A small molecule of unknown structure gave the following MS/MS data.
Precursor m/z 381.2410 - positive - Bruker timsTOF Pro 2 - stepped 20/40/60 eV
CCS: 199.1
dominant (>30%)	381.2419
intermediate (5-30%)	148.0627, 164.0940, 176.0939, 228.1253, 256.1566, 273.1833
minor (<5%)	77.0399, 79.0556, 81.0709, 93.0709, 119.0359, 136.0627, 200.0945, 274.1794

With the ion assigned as [M+H]+, the free molecule has mass 381.2410 - 1.0073 = 380.2337.
10 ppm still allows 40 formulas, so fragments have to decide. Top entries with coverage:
C18H29FN6O2 +0.3 ppm, 100%
C19H33N4O2P -1.0 ppm, 100%
C20H33ClN4O -1.5 ppm, 100%
C21H28N6O +3.3 ppm, 100%
C16H34FN4O3P -4.0 ppm, 100%
Rather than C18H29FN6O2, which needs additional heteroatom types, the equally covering C21H28N6O is selected (+3.3 ppm, RDBE 11).
Taking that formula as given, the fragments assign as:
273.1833 C14H21N6+, loss of C7H8O
256.1566 C14H18N5+, loss of C7H11NO
228.1253 C12H14N5+, loss of C9H15NO
176.0939 C8H10N5+, loss of C13H19NO
164.0940 C7H10N5+, loss of C14H19NO
148.0627 C6H6N5+, loss of C15H23NO
136.0627 C5H6N5+, loss of C16H23NO; protonated adenine
Fragment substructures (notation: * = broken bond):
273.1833 *NC12CCCC1N(c1ncnc3c1ncn3CC)CC2
256.1566 *C12CCCC1N(c1ncnc3c1ncn3CC)CC2
228.1253 *n1cnc2c(N3CCC4(*)CCCC34)ncnc21
176.0939 *CN(*)c1ncnc2c1ncn2CC
Everything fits CCn1cnc2c(N3CCC4(NC(=O)C5CC5C5CC5)CCCC34)ncnc21, a C21H28N6O molecule.
